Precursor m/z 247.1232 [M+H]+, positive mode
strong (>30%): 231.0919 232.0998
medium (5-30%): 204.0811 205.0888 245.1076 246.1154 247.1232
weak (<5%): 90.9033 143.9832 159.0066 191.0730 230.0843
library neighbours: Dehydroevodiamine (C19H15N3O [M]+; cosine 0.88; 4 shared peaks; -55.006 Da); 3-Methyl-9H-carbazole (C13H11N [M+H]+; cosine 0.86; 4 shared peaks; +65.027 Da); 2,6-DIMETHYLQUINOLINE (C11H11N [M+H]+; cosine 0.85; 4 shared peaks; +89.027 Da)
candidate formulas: C17H14N2 (+0.9 ppm), C9H15F5N2 (+1.6 ppm), C9H18N4O2S (+3.6 ppm), C14H15FN2O (-3.7 ppm), C6H17ClF2N6 (-4.9 ppm); 6 CHNOPSFCl formulas within 5 ppm
formula: C17H14N2
precursor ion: C17H15N2+
class: Carbazoles
np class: Alkaloids / Tryptophan alkaloids / Carboline alkaloids
groups: benzene ring; pyridine; indole
smiles: Cc1c2ccncc2c(C)c2c1[nH]c1ccccc12
name: ellipticine
instrument: Orbitrap ID-X
collision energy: NCE 75%
